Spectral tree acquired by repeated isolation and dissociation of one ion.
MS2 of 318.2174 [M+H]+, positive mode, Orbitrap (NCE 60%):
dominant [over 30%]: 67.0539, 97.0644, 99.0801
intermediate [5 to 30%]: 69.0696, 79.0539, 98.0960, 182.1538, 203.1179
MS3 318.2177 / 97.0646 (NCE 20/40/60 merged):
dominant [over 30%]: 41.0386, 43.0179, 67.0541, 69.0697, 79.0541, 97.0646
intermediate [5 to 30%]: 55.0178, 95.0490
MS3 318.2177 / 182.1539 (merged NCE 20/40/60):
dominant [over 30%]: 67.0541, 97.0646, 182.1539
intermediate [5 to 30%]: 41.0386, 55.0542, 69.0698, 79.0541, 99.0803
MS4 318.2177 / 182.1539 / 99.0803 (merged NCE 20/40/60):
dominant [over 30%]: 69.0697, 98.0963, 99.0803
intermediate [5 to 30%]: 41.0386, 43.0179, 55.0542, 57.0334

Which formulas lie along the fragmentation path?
C18H28N3O2+, minus C12H19N3O gives C6H9O+
C18H28N3O2+, minus C7H8N2O gives C11H20NO+, minus C5H9N gives C6H11O+
formula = C18H27N3O2
smiles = O=c1ccc(C2CC2)nn1C1CCN(CC2CCOCC2)CC1
